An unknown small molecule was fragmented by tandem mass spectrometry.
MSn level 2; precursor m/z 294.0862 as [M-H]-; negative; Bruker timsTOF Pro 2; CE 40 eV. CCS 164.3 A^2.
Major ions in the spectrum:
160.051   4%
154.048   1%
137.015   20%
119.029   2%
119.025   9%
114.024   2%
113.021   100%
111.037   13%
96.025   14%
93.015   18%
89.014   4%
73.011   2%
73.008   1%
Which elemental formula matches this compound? C14H12F3N3O
What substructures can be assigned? urea; benzene ring; pyridine; aryl fluoride
Inferred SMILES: CN(Cc1ccc(F)c(F)c1)C(=O)Nc1ccncc1F
